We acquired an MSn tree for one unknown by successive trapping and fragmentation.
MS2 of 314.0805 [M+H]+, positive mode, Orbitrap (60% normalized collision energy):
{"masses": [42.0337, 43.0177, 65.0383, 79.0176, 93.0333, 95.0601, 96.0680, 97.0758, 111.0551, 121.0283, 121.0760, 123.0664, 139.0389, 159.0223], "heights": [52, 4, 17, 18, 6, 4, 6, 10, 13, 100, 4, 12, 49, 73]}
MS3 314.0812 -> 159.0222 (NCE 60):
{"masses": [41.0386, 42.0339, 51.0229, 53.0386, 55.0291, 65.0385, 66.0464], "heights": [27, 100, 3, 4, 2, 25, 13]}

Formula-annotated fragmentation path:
C12H16N3O5S+ -(C7H9NO3)-> C5H7N2O2S+
Neutral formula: C12H15N3O5S. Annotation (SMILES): Cc1n[nH]c(C)c1S(=O)(=O)NCc1cc(C(=O)O)c(C)o1.
